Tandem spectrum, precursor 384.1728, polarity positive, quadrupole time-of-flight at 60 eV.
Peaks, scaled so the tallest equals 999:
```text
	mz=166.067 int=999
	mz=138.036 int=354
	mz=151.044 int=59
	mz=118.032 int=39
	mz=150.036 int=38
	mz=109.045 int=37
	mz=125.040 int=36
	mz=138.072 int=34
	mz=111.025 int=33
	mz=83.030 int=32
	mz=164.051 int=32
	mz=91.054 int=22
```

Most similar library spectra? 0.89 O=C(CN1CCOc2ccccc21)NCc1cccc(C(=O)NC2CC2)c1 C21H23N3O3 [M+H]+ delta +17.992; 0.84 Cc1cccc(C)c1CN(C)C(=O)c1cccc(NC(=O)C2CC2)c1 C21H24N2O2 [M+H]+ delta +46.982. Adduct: [M+H]+. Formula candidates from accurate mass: C21H22FN3O3 (+2.6 ppm), C15H31Cl2N5S (-5.7 ppm), C15H27ClFN3O5 (+8.3 ppm); 81 CHNOPSFCl formulas within 10 ppm. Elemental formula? C21H22FN3O3. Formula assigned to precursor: C21H23FN3O3+. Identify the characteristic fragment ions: 109.045 = fluorobenzyl; 91.054 = benzyl/tropylium. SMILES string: C(NC(=O)CN1CCOc2cccc(F)c21)c1cccc(C(=O)NC2CC2)c1.
